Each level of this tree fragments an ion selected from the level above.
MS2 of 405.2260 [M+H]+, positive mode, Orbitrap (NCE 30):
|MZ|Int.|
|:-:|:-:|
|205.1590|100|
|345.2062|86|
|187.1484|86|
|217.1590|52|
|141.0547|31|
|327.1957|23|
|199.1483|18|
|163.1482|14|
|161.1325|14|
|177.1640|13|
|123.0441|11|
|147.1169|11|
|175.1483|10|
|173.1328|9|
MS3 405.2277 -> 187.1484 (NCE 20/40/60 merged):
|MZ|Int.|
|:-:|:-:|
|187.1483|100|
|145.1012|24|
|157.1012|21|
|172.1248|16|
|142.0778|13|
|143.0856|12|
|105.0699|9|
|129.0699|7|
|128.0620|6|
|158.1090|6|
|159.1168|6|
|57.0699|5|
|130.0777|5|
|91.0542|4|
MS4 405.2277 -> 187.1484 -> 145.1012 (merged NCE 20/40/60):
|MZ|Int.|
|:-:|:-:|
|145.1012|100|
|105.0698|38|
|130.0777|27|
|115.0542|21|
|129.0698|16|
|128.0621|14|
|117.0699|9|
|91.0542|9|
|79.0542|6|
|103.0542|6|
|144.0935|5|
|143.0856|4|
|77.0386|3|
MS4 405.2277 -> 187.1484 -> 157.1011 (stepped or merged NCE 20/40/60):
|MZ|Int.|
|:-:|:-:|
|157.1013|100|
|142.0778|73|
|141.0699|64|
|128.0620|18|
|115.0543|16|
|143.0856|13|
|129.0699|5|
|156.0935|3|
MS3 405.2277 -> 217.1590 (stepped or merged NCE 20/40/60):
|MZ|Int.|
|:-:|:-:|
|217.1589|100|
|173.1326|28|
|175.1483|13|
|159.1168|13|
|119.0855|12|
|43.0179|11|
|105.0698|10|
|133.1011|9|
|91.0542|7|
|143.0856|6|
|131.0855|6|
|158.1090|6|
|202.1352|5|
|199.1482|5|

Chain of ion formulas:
C23H33O6+ -(C9H14O6)-> C14H19+ -(C3H6)-> C11H13+
C23H33O6+ -(C9H14O6)-> C14H19+ -(C2H6)-> C12H13+
C23H33O6+ -(C8H12O5)-> C15H21O+
Q: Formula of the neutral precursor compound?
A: C23H32O6
Q: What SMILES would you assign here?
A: CC(=O)OC1CC(=O)C2(C)C3CC4=C(OC(C)CC4=O)OC3(C)CCC2C1(C)C
